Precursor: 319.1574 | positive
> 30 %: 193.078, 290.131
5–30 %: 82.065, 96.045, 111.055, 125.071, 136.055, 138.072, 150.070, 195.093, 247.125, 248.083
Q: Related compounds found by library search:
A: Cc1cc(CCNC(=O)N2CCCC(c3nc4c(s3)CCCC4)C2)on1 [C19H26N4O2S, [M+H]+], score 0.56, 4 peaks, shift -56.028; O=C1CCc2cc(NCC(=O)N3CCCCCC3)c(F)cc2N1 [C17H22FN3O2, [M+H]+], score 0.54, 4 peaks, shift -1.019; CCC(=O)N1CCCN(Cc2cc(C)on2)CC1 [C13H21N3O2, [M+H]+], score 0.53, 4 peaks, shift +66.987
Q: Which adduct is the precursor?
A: [M+H]+
Q: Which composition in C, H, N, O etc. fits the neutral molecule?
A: C16H19FN4O2
Q: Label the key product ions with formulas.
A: 290.131 C15H17FN3O2+; 247.125 C14H16FN2O+; 193.078 C10H10FN2O+
Q: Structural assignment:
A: O=C(NC1C2CNCC21)N1CCN(c2cccc(F)c2)C(=O)C1
Q: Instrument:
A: Bruker timsTOF Pro 2
Q: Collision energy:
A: 20/40/60 eV combined
Q: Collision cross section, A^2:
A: 174.6
